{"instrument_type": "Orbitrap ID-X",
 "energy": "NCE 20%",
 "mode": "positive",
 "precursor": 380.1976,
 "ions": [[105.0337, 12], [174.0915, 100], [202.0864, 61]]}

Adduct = [M+H]+
Formula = C22H25N3O3
Fragments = 202.0864 C12H12NO2+, 174.0915 C11H12NO+, 105.0337 C7H5O+
Diagnostic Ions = 105.0337 = benzoyl
Rdbe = 12
Smiles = CN(C)C(=O)Cc1ccc(NC(=O)C2CCCN2C(=O)c2ccccc2)cc1
